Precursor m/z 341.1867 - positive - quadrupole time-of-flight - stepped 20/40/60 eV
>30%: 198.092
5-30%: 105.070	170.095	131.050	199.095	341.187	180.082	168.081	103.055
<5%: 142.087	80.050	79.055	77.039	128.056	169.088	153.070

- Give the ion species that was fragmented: [M+H]+
- Monoisotopic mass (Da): 340.1787
- Precursor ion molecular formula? C20H25N2O3+
- Major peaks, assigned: 198.092 C13H12NO+, 180.082 C13H10N+, 170.095 C12H12N+, 168.081 C12H10N+, 105.070 C8H9+
- The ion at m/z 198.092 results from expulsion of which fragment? C7H13NO2
- Which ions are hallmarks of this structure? 77.039 = phenyl
- Identify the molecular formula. C20H24N2O3
- Structure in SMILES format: c1(C(=O)N2CCC(C(=O)OC)CC2)cccn1CCc1ccccc1
- Compound: methyl 1-[1-(2-phenylethyl)-1H-pyrrole-2-carbonyl]piperidine-4-carboxylate
